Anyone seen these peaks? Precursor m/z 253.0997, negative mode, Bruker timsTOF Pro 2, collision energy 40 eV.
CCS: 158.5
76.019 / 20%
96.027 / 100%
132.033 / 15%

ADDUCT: [M-H]-
NEUTRAL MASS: 254.1067
FORMULA: C12H15FN2O3
SMILES: CCC(C)C(NC(=O)c1ccncc1F)C(=O)O
